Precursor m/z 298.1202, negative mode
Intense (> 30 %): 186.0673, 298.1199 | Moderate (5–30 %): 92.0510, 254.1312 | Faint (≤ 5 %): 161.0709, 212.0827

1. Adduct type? [M-H]-
2. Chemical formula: C16H17N3O3
3. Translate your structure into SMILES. O=C(O)c1cccc(NC(=O)c2ccn(C3CCCC3)n2)c1
4. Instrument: Bruker timsTOF Pro 2
5. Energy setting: 20 eV
6. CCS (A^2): 183.2
